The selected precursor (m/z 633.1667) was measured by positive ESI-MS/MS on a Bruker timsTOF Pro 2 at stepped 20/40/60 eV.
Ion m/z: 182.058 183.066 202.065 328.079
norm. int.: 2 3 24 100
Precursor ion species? [2M+Na]+. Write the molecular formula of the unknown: C16H16FNO2S. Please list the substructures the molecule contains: amide; benzene ring; aryl fluoride. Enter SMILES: Cc1ccc(F)c(C(=O)NCCS(=O)c2ccccc2)c1. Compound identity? N-[2-(benzenesulfinyl)ethyl]-2-fluoro-5-methylbenzamide.
